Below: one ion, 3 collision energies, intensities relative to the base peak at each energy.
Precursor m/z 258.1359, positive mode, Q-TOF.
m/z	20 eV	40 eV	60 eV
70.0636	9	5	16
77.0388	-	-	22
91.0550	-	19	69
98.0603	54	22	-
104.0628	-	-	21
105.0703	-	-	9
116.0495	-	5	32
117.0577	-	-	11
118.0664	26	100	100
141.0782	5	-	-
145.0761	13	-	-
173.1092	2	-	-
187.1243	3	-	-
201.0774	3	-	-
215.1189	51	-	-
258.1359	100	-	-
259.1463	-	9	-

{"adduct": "[M+H]+", "fragments": "98.0603 C5H8NO+, 91.0550 C7H7+, 77.0388 C6H5+, 70.0636 C4H8N+", "formula": "C13H15N5O", "smiles": "C1CC1NC(=O)Cn1nnc(-c2ccc(C)cc2)n1"}
